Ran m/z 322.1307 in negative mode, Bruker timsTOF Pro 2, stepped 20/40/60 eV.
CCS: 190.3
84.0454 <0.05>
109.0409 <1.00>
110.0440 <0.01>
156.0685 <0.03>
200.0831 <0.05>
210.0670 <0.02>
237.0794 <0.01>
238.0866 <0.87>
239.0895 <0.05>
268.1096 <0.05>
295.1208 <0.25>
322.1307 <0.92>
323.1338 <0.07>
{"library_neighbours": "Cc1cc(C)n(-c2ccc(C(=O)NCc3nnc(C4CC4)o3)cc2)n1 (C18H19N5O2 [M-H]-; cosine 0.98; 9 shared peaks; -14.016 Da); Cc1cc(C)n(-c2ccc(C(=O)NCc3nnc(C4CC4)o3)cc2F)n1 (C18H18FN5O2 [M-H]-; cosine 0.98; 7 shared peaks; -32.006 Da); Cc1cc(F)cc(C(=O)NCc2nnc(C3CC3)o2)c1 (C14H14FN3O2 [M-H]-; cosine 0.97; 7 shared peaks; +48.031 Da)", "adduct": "[M-H]-", "neutral_mass": "323.1382", "candidate_formulas": "C17H17N5O2 (-0.8 ppm), C16H22ClN3O2 (-6.4 ppm), C10H22N5O5P (+6.6 ppm); 33 CHNOPSFCl formulas within 10 ppm", "formula": "C17H17N5O2", "precursor_ion": "C17H16N5O2-", "fragments": "295.1208 C16H15N4O2-; 200.0831 C11H10N3O-; 156.0685 C10H8N2-; 109.0409 C5H5N2O-", "smiles": "Cc1cnn(-c2ccc(C(=O)NCc3nnc(C4CC4)o3)cc2)c1"}
